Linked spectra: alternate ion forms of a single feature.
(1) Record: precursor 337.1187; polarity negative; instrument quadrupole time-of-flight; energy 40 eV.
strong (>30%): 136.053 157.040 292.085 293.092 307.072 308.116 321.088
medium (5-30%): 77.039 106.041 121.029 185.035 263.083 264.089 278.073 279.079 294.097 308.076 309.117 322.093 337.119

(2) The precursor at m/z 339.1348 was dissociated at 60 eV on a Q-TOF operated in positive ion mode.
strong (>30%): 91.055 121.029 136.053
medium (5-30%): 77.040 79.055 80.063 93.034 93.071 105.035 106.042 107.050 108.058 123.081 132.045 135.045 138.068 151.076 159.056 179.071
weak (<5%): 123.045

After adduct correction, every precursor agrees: 338.1260 from 337.1187 as [M-H]-; 338.1275 from 339.1348 as [M+H]+.
{"formula": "C19H18N2O4", "fragments": "from the [M-H]- precursor, 321.088 C18H13N2O4-; 307.072 C17H11N2O4-; 293.092 C17H13N2O3-; 292.085 C17H12N2O3-; 136.053 C8H8O2-", "smiles": "COc1cc(C(=O)Nc2ccc(-c3cnco3)cc2)cc(OC)c1C"}
